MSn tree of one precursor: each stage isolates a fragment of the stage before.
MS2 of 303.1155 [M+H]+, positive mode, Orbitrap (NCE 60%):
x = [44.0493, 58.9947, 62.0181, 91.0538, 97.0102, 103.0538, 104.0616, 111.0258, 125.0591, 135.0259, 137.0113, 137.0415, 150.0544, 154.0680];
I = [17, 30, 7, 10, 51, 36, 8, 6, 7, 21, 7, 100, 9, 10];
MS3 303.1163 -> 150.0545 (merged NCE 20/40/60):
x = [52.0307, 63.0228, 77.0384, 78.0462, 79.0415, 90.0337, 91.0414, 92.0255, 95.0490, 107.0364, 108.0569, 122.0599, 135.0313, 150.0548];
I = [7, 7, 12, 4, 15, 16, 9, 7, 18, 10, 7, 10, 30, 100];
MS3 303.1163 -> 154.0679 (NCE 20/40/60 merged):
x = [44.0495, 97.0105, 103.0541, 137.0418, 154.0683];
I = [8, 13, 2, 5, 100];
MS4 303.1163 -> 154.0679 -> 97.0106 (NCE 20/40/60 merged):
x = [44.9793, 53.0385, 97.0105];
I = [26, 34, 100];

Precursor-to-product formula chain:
C16H19N2O2S+ -(C8H11NS)-> C8H8NO2+
C16H19N2O2S+ -(C8H7NO2)-> C8H12NS+ -(C3H7N)-> C5H5S+
What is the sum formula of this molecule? C16H18N2O2S
Can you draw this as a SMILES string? COc1cccc(NC(=O)N2CCC(c3cccs3)C2)c1
